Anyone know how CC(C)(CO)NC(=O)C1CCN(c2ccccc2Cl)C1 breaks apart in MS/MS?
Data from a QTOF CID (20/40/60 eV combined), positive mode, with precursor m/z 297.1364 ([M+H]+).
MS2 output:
strong (>30%): 138.0109 180.0581 297.1368
medium (5-30%): 110.9997 140.0266 178.0424 207.0693 208.0549 225.0800 226.0661 279.1266
weak (<5%): 130.0655 143.0735 144.0809 172.0998 190.0420
